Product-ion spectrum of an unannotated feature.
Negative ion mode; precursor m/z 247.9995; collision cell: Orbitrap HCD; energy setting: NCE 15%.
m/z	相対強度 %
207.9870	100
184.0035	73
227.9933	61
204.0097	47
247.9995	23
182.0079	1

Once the [M-H]- adduct is accounted for, M = 247.9995 + 1.0073 = 249.0068 Da.
Entry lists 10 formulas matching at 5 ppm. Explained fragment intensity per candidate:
C6H5ClFN5O3 +1.1 ppm, 26%
C9H6F3NO2S -1.4 ppm, 100%
C11H4FNO5 -2.3 ppm, 64%
C12H5F2NOS +3.2 ppm, 26%
For C9H6F3NO2S, m/z 207.9870 corresponds to C9H3FNO2S-; C11H4FNO5 offers no such fragment.
Chosen: C9H6F3NO2S. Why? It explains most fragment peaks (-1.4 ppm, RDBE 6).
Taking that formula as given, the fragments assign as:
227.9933 C9H4F2NO2S-, loss of hydrogen fluoride (FH)
207.9870 C9H3FNO2S-, loss of F2H2
204.0097 C8H5F3NS-, loss of carbon dioxide (CO2)
184.0035 C8H4F2NS-, loss of CHFO2
Annotation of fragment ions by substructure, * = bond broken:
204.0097 *c1cc2sccc2n1CC(F)(F)F
Conclusion: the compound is O=C(O)c1cc2sccc2n1CC(F)(F)F, formula C9H6F3NO2S.
